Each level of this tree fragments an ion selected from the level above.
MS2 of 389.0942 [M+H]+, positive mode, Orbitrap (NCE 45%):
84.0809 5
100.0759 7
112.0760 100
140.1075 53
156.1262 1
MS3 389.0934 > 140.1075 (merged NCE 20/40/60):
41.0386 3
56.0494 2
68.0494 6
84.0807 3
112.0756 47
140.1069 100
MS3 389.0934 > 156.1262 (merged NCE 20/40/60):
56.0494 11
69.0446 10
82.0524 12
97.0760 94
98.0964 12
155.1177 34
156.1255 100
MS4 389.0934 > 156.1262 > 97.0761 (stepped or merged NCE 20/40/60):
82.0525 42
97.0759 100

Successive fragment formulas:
C16H22ClN2O5S+ -(C8H8ClNO4S)-> C8H14NO+
C16H22ClN2O5S+ -(C8H6ClO4S)-> C8H16N2O+ -(C3H7O)-> C5H9N2+
formula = C16H21ClN2O5S
smiles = Cc1c(Cl)cc(C(=O)O)cc1S(=O)(=O)NCC1(N2CCOCC2)CC1
